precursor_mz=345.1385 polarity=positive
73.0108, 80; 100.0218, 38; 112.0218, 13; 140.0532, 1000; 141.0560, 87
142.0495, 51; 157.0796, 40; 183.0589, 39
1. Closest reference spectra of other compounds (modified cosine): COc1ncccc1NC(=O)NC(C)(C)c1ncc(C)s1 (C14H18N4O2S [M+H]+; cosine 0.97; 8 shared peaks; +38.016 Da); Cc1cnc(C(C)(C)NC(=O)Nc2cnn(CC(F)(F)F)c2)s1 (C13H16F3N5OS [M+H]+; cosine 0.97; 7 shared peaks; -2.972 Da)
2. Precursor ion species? [M+H]+
3. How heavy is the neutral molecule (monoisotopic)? 344.1307
4. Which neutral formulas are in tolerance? C17H20N4O2S (+1.5 ppm), C13H20N4O7 (-5.7 ppm), C11H20ClF3N6O (-7.8 ppm); 73 CHNOPSFCl formulas within 10 ppm
5. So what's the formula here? C17H20N4O2S
6. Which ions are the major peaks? 183.0589 C8H11N2OS+; 157.0796 C7H13N2S+; 140.0532 C7H10NS+; 100.0218 C4H6NS+
7. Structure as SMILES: Cc1cnc(C(C)(C)NC(=O)NCCOc2ccc(C#N)cc2)s1
8. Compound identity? 1-[2-(4-cyanophenoxy)ethyl]-3-[2-(5-methyl-1,3-thiazol-2-yl)propan-2-yl]urea
9. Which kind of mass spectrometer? Bruker timsTOF Pro 2
10. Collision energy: stepped 20/40/60 eV
11. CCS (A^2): 174.9
